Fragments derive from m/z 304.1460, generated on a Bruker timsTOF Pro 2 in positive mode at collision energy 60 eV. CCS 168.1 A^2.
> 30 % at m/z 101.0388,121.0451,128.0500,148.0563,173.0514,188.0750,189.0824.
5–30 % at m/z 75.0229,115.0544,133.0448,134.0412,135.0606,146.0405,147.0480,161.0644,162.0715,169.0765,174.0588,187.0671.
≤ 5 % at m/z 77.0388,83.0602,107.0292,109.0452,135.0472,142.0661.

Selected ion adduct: [M+H]+
Determine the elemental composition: C16H18FN3O2
Record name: N-[(4-fluorophenyl)(1-methyl-1H-imidazol-2-yl)methyl]oxolane-2-carboxamide
Can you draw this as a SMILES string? Cn1ccnc1C(NC(=O)C1CCCO1)c1ccc(F)cc1
